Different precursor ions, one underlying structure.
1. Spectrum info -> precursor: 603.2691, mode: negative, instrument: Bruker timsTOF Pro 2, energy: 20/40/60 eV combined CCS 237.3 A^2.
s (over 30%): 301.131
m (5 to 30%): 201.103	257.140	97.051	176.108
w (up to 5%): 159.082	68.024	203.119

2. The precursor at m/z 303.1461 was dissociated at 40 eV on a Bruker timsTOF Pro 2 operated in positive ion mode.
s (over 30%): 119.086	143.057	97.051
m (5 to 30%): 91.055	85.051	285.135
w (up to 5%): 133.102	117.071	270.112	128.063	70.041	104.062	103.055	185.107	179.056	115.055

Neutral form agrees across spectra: 302.1382 from 603.2691 as [2M-H]-, 302.1388 from 303.1461 as [M+H]+.
1. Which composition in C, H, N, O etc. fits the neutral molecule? C15H18N4O3
2. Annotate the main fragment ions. from the [2M-H]- precursor, 301.131 C15H17N4O3-; 176.108 C11H14NO-; 97.051 C3H5N4-
3. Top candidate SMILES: Cc1ccc(CCC(=O)Nc2ncn(CC(=O)O)n2)c(C)c1
